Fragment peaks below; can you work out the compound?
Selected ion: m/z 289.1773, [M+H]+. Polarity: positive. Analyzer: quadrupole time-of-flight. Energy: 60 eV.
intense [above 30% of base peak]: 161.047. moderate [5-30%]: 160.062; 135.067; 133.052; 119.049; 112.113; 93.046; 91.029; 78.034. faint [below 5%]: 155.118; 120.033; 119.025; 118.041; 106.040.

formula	C14H20N6O
smiles	O=C(NCCN1CCCCC1)Nc1nc2ccccn2n1
name	1-[2-(piperidin-1-yl)ethyl]-3-{[1,2,4]triazolo[1,5-a]pyridin-2-yl}urea
